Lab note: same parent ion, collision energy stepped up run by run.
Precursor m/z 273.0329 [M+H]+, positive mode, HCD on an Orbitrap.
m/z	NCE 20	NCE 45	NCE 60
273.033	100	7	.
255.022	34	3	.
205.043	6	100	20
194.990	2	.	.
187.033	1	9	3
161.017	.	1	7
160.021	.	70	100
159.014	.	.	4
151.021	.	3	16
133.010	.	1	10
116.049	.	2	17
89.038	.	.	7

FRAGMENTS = 255.022 C13H7N2O2S+
FORMULA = C13H8N2O3S
SMILES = O=C(O)c1cnc2scc(-c3ccccc3)n2c1=O
